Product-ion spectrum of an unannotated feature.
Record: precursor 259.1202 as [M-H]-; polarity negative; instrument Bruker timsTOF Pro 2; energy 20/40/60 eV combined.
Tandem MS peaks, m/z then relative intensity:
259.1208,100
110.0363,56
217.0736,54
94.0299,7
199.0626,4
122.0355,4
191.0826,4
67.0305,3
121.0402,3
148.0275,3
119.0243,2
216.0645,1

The [M-H]- assignment implies a neutral mass of 259.1202 + 1.0073 = 260.1275 Da.
Considering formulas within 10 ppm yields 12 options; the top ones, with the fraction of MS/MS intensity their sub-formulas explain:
C13H16N4O2 +0.6 ppm, 100%
C8H17ClN8 +3.9 ppm, 99%
C12H20O6 +5.7 ppm, 83%
C11H21N2O3P -5.8 ppm, 91%
C12H21ClN2O2 -6.5 ppm, 89%
Fragment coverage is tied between C13H16N4O2 and C8H17ClN8; the assignment is C13H16N4O2 (+0.6 ppm, RDBE 8).
Formulas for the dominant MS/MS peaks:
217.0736 C10H9N4O2-, loss of propene (C3H6)
199.0626 C10H7N4O-, loss of C3H8O
122.0355 C5H4N3O-, loss of C8H11NO
110.0363 C4H4N3O-, loss of C9H11NO
94.0299 C5H4NO-, loss of C8H11N3O
Fragment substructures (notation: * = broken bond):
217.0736 *Oc1ncccc1CNC(=O)c1cc[nH]n1
199.0626 *c1ncccc1CNC(=O)c1cc[nH]n1
122.0355 *CNC(=O)c1cc[nH]n1
110.0363 *NC(=O)c1cc[nH]n1
The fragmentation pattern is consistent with CC(C)Oc1ncccc1CNC(=O)c1cc[nH]n1, formula C13H16N4O2.
